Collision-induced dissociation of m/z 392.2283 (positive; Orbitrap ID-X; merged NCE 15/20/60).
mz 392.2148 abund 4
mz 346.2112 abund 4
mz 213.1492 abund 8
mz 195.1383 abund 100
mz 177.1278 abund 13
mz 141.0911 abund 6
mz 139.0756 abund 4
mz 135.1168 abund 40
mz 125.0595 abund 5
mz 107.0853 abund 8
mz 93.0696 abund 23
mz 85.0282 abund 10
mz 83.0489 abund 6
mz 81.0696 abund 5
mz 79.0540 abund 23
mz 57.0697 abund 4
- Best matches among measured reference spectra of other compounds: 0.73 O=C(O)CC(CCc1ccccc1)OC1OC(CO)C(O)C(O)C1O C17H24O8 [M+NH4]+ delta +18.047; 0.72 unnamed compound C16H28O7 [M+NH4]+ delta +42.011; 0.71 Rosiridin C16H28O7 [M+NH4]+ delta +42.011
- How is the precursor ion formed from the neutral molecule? [M+NH4]+
- Formula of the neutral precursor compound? C18H30O8
- Fragmentation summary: 195.1383 C12H19O2+; 135.1168 C10H15+; 79.0540 C6H7+
- Please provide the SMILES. CCC=CCC1C(CC(=O)O)CCC1OC1OC(CO)C(O)C(O)C1O
